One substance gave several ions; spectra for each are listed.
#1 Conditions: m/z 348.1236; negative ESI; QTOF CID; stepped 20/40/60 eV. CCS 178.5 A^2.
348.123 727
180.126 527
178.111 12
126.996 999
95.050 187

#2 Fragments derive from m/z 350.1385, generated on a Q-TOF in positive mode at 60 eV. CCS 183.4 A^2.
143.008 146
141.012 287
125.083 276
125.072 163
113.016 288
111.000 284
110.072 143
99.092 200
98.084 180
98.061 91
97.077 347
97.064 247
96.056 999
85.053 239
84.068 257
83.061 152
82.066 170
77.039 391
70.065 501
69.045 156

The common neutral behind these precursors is 349.1309 from 348.1236 as [M-H]-; 349.1312 from 350.1385 as [M+H]+.
formula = C16H20ClN5O2
fragments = from the [M+H]+ precursor, 113.016 C6H6Cl+, 97.077 C5H9N2+, 96.056 C4H6N3+, 77.039 C6H5+, 70.065 C4H8N+
smiles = Cc1nc(CN2CCN(C(=O)COc3ccccc3Cl)CC2)n[nH]1
